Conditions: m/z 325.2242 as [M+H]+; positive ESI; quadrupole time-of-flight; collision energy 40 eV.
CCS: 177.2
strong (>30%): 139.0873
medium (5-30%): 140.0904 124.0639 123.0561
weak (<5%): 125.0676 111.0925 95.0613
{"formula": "C16H28N4O3", "smiles": "COc1c(CN2CCCC(O)(CC(=O)N(C)C)C2)c(C)nn1C"}
